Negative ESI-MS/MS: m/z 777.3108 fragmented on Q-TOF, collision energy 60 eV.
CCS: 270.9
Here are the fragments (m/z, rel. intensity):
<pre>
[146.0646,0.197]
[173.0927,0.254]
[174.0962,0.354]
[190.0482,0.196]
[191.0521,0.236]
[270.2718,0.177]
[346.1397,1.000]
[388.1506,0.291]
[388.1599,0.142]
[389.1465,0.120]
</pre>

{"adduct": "[2M-H]-", "neutral_mass": "389.1587", "formula": "C19H23N3O6", "precursor_ion": "C38H45N6O12-", "smiles": "CC(=O)N(CC(=O)O)CC1CN(C(=O)CN2Cc3ccccc3C2=O)CCO1"}
